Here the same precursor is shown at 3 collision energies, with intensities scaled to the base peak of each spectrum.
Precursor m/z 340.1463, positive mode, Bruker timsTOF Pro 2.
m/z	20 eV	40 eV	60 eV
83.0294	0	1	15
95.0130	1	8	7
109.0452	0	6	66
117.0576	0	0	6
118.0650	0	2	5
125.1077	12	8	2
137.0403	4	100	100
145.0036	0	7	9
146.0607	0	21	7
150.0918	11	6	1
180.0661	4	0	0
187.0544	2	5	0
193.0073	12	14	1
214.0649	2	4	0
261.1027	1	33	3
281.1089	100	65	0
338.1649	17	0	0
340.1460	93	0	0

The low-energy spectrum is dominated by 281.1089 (C17H14FN2O+), the high-energy spectrum by 137.0403 (C8H6FO+).
{"adduct": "[M+H]+", "fragments": "281.1089 C17H14FN2O+, 261.1027 C17H13N2O+, 137.0403 C8H6FO+, 109.0452 C7H6F+", "formula": "C19H18FN3O2", "smiles": "CNC(=O)Cn1ccc2ccc(NC(=O)c3cc(C)ccc3F)cc21"}
